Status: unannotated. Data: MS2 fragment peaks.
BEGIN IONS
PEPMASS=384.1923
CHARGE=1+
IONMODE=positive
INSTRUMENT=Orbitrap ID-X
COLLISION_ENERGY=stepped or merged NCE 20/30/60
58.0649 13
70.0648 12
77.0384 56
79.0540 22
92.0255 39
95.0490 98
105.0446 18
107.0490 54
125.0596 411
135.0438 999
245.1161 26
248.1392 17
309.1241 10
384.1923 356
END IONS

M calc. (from [M+H]+): 384.1923 - 1.0073 = 383.1850 Da
Q: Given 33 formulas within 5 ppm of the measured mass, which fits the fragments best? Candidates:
C14H25N9O2S -0.4 ppm, 100%
C21H25N3O4 +1.3 ppm, 100%
C18H26FN3O5 -1.6 ppm, 100%
C16H26ClN7O2 +3.6 ppm, 100%
C15H26N7O3P +4.0 ppm, 100%
Tied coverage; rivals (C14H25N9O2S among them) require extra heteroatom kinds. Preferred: C21H25N3O4, +1.3 ppm, RDBE 11.
Main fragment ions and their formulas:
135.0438 C8H7O2+, loss of C13H19N3O2; methylenedioxybenzyl or methoxybenzoyl
107.0490 C7H7O+, loss of C14H19N3O3
95.0490 C6H7O+, loss of C15H19N3O3
92.0255 C6H4O+, loss of C15H22N3O3
77.0384 C6H5+, loss of C15H21N3O4; phenyl
Pretty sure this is COC(=O)c1ccc(N2CCN(C)CC2)c(NC(=O)c2cccc(OC)c2)c1 - formula checks out as C21H25N3O4.
Be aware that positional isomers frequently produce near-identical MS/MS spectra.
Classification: Benzene and substituted derivatives / Anilides
